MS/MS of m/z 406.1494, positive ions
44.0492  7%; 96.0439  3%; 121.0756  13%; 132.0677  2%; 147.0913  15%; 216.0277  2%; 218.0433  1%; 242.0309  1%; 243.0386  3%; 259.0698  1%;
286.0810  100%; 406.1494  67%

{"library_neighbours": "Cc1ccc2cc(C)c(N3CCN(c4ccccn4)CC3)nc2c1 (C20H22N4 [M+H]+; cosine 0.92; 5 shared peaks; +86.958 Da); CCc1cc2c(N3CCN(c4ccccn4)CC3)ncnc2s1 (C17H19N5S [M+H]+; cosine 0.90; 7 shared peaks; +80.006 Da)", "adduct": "[M+H]+", "formula": "C22H20FN5S", "precursor_ion": "C22H21FN5S+", "fragments": "286.0810 C15H13FN3S+, 243.0386 C13H8FN2S+, 147.0913 C9H11N2+, 121.0756 C7H9N2+, 44.0492 C2H6N+", "smiles": "c1cccnc1N1CCN(c2ncnc3sc(C)c(-c4ccc(F)cc4)c23)CC1", "instrument": "Orbitrap ID-X", "collision_energy": "stepped or merged NCE 20/45/60"}
